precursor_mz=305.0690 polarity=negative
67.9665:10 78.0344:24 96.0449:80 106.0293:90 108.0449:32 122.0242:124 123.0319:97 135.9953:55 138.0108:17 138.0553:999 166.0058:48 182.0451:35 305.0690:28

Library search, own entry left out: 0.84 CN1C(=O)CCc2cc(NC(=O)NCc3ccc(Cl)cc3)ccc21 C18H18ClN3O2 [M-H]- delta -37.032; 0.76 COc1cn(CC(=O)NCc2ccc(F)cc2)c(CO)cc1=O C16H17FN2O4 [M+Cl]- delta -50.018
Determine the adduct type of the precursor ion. [M-H]-
What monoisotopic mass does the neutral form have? 306.0771
Possible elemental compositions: C15H15ClN2O3 (-2.8 ppm), C16H10N4O3 (+3.2 ppm), C14H12F2N4S (+3.9 ppm); 34 CHNOPSFCl formulas within 5 ppm
Which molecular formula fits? C15H15ClN2O3
Any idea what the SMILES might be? COc1cn(C)c(C(=O)NCc2ccc(Cl)cc2)cc1=O
Instrument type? Orbitrap ID-X
CE: 30% (normalized)
